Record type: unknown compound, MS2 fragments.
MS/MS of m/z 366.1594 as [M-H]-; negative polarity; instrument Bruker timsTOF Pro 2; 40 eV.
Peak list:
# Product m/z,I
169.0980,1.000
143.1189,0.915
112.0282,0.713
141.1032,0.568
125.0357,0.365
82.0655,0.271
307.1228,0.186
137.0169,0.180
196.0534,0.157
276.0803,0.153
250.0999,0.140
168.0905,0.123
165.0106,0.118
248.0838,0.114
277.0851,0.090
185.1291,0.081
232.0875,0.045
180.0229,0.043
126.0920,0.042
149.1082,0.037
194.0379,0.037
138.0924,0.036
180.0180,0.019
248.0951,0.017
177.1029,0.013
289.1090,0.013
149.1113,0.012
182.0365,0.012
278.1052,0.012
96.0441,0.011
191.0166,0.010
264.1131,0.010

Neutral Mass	367.1663
Formula	C18H26ClN3O3
Smiles	Clc1ccc(C(CC(=O)NC(CC(C)C)C(=O)NC)NC(C)=O)cc1
Name	(2S)-2-[3-(4-chlorophenyl)-3-acetamidopropanamido]-N,4-dimethylpentanamide
